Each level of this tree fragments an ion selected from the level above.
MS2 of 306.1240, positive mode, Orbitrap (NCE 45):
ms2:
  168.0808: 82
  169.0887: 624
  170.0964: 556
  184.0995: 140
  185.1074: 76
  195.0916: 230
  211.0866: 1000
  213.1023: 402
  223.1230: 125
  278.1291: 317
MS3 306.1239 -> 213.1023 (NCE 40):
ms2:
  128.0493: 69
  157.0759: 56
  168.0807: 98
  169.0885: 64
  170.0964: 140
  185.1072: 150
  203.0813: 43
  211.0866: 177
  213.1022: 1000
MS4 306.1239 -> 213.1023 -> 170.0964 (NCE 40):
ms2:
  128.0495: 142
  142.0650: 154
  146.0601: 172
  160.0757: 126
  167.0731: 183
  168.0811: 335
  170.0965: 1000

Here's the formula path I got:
C18H16N3O2+ -(C5H3NO)-> C13H13N2O+ -(CHNO)-> C12H12N+
- How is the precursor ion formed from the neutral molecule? [M+H]+
- Which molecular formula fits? C18H15N3O2
- Propose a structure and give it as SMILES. O=C(NN=Cc1ccoc1)c1cc(C2CC2)nc2ccccc12
